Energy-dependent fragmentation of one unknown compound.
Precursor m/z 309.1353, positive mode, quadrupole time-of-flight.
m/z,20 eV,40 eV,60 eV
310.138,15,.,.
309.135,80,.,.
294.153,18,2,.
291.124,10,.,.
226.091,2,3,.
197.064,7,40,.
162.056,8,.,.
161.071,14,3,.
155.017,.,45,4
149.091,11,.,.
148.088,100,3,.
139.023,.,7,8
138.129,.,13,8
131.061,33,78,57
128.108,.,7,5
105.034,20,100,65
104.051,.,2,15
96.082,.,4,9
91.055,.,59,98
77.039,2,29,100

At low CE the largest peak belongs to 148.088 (C8H10N3+); by high CE, 77.039 (C6H5+) is largest.
adduct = [M+H]+
formula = C17H16N4O2
smiles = O=C(CNC(=O)c1ccccc1)NCc1nc2ccccc2[nH]1
name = N-[(1H-1,3-benzodiazol-2-yl)methyl]-2-(phenylformamido)acetamide
